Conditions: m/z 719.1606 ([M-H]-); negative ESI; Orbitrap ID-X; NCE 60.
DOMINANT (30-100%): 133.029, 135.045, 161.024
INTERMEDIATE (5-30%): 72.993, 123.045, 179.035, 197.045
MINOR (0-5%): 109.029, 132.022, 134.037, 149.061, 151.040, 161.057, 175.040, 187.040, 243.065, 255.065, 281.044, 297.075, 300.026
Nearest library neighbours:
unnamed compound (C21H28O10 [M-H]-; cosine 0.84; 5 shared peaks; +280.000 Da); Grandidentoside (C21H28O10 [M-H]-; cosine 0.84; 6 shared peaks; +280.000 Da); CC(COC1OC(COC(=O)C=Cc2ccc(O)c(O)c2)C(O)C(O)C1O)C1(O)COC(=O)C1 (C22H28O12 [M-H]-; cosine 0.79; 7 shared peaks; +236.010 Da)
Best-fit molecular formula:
C36H32O16
Write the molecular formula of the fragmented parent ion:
C36H31O16-
Class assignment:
Cyclobutane lignans
From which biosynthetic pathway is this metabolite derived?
Shikimates and Phenylpropanoids > Lignans
Deduced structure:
O=C(O)C(Cc1ccc(O)c(O)c1)OC(=O)C1C(C(=O)OC(Cc2ccc(O)c(O)c2)C(=O)O)C(c2ccc(O)c(O)c2)C1c1ccc(O)c(O)c1
Structure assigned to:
Sagerinic acid
Most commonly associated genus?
Salvia
